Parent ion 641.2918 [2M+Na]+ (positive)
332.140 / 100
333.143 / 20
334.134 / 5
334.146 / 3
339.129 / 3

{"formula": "C15H23N3O2S", "precursor_ion": "C30H46N6NaO4S2+", "fragments": "332.140 C15H23N3NaO2S+", "rdbe": "6", "instrument": "Bruker timsTOF Pro 2", "collision_energy": "20 eV", "ccs": "245.1"}
